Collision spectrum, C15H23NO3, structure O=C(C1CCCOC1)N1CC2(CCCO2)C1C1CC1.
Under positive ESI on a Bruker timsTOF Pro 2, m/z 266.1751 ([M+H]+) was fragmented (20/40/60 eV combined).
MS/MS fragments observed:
mz,intensity,formula
65.039,3,C5H5+
67.055,17,C5H7+
85.065,7,C5H9O+
91.054,5,C7H7+
95.049,10,C6H7O+
108.081,3,C7H10N+
113.060,11,C6H9O2+
130.087,6,C6H12NO2+
137.097,100,C9H13O+
142.087,2,C7H12NO2+
154.124,23,C9H16NO+
266.176,28,C15H24NO3+
Ion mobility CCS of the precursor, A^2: 158.7
